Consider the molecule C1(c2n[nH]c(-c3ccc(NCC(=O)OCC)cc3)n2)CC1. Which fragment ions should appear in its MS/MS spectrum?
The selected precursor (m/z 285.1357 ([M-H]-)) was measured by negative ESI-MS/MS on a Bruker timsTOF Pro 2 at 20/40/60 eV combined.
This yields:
strong (>30%): 117.0462 198.0917 285.1358 [C15H17N4O2-]
medium (5-30%): 129.0459 [C8H5N2-] 211.0990 [C12H11N4-]
weak (<5%): 184.0877 [C11H10N3-]
CCS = 180.0
